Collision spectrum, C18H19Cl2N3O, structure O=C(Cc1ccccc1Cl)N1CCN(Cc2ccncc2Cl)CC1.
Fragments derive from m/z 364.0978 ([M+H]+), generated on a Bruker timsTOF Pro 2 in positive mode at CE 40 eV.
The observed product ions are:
strong (>30%): 212.096 [C10H15ClN3+] 125.016 [C7H6Cl+]
medium (5-30%): 321.057 [C16H15Cl2N2O+] 222.069 [C12H13ClNO+] 210.080 [C10H13ClN3+] 169.053 [C8H10ClN2+] 85.076 [C4H9N2+]
weak (<5%): 114.011 [C5H5ClN+] 99.092 [C5H11N2+] 86.084 [C4H10N2+]
Ion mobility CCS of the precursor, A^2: 182.6
